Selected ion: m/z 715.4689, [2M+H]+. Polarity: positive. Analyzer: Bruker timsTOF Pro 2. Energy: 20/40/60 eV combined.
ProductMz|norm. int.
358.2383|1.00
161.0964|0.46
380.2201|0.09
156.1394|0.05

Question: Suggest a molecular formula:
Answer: C22H31NO3
Question: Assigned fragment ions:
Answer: 358.2383 C22H32NO3+, 161.0964 C11H13O+, 156.1394 C9H18NO+
Question: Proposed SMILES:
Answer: C1(CC(=O)N2CCC3(CC(OCC)C3)C2)CCCc2cc(OC)ccc21
